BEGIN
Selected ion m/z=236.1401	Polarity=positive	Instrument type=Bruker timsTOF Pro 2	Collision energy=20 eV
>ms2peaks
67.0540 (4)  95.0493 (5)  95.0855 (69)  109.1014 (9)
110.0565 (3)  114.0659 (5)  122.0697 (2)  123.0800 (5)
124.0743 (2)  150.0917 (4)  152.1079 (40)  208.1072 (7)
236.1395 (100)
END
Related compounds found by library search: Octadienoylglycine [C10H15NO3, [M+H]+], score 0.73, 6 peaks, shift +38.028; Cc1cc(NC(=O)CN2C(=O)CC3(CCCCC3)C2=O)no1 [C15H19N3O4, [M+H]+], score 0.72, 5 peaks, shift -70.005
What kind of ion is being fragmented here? [M+H-H2O]+
Uncharged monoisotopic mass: 253.1426
Which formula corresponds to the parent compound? C12H19N3O3
Which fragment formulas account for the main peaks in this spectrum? 208.1072 C10H14N3O2+, 152.1079 C9H14NO+, 123.0800 C8H11O+, 109.1014 C8H13+, 95.0855 C7H11+
Can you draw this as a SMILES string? CCC1OCCCC1C(=O)NCc1nc(C)no1
